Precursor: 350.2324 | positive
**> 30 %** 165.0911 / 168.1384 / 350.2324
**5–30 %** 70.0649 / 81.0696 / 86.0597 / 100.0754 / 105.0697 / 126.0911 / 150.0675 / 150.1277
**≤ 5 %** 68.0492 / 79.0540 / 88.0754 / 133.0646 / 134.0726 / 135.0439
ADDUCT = [M+H]+
NEUTRAL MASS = 349.2253
FORMULA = C20H31NO4
FRAGMENTS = 168.1384 C10H18NO+; 165.0911 C10H13O2+; 150.0675 C9H10O2+; 100.0754 C5H10NO+; 81.0696 C6H9+
DIAGNOSTIC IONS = 70.0649 = pyrrolinium (proline/pyrrolidine immonium)
SMILES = COc1ccc(CCOC2CCCCC2N2CCC(O)C2)cc1OC
NAME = Vernakalant
INSTRUMENT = Orbitrap ID-X
COLLISION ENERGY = merged NCE 20/45/60
